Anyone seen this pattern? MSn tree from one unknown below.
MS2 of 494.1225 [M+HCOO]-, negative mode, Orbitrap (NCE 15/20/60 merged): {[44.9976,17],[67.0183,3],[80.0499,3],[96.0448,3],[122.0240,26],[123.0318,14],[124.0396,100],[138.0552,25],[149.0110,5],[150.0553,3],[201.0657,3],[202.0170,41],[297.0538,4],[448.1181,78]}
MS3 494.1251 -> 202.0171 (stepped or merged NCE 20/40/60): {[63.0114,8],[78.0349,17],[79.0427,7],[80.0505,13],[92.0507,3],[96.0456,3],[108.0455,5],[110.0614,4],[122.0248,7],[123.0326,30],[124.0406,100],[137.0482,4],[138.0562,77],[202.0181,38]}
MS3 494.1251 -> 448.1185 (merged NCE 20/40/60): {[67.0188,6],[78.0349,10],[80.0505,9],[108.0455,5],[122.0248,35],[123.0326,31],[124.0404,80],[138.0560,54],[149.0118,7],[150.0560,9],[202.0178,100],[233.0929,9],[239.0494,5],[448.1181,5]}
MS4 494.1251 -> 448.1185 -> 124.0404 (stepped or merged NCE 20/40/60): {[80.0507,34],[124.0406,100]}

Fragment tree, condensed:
C21H24N3O9S- -(C14H16N2O5)-> C7H8NO4S-
C21H24N3O9S- -(CH2O2)-> C20H22N3O7S- -(C14H16N2O5S)-> C6H6NO2-
FORMULA	C20H23N3O7S
SMILES	COC(=O)c1cc(S(=O)(=O)N2CCCC2C(=O)Nc2ccc3c(c2)OCCO3)cn1C
